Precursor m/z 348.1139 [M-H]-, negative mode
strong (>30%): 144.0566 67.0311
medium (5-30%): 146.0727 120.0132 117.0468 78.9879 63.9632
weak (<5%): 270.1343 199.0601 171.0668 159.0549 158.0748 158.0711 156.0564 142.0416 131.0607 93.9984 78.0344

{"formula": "C15H19N5O3S", "fragments": "146.0727 C8H8N3-; 144.0566 C8H6N3-; 120.0132 C3H6NO2S-; 117.0468 C7H5N2-; 78.9879 CH3O2S-; 67.0311 C3H3N2-; 63.9632 O2S-", "smiles": "CS(=O)(=O)N1CCCC1C(=O)NCc1ccnc(-n2cccn2)c1", "instrument": "Bruker timsTOF Pro 2", "collision_energy": "60 eV", "ccs": "183.9"}
